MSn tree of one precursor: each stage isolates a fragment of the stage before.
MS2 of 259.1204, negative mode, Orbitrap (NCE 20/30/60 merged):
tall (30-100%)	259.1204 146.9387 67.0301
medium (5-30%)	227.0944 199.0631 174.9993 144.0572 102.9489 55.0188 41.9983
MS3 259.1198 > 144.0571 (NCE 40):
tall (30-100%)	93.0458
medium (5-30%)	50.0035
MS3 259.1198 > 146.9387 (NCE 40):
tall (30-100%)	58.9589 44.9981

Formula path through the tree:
C13H15N4O2- -(C5H9NO2)-> C8H6N3-
- What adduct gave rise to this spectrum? [M-H]-
- Elemental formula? C13H16N4O2
- Identify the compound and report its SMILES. COC(C)C(=O)NCc1ccnc(-n2ccnc2)c1
